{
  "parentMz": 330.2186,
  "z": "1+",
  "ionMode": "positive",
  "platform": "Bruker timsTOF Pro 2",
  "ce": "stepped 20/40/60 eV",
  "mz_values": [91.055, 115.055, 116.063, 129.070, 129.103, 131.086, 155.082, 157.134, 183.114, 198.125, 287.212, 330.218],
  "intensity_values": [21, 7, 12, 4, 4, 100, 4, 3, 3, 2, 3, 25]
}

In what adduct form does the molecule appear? [M+H]+. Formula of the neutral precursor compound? C19H27N3O2. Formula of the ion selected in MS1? C19H28N3O2+. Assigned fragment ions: 131.086 C10H11+; 129.070 C10H9+; 116.063 C9H8+; 115.055 C9H7+; 91.055 C7H7+. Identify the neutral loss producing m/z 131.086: C9H17N3O2. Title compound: N-[(4-cyclopropylphenyl)methyl]-3-(morpholin-4-yl)pyrrolidine-1-carboxamide. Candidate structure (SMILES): C(NC(=O)N1CCC(N2CCOCC2)C1)c1ccc(C2CC2)cc1.
